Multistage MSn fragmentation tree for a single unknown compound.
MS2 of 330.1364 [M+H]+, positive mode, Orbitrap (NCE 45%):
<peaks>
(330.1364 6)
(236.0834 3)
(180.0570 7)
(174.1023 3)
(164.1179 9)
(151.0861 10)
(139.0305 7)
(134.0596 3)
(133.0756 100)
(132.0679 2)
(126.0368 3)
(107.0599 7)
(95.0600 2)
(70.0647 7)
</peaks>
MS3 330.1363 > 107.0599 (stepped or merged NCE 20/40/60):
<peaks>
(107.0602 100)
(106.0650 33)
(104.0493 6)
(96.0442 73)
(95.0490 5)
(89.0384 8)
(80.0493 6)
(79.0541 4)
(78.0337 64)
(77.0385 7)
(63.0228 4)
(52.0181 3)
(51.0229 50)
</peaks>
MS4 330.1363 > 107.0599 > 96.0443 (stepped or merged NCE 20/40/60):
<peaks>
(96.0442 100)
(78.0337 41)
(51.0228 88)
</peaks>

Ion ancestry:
C18H21ClN3O+ -(C12H14ClNO)-> C6H7N2+
formula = C18H20ClN3O
smiles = CN(C(=O)CCc1cccc(Cl)c1)C1CN(c2ccccn2)C1
